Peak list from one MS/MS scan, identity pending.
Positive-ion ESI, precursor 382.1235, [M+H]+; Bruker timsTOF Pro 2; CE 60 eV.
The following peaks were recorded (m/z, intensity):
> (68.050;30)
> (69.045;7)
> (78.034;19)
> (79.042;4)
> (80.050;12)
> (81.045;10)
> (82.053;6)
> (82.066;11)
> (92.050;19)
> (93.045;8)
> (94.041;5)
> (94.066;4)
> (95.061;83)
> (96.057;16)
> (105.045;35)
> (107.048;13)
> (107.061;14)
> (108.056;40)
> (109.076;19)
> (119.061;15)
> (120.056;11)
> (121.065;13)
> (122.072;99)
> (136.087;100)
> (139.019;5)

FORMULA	C17H20FN3O4S
GROUPS	carboxylic acid, sulfonamide, benzene ring, pyrazole, aryl fluoride
SMILES	CC(C)Cn1ncc(NS(=O)(=O)c2ccc(C(=O)O)c(F)c2)c1C1CC1
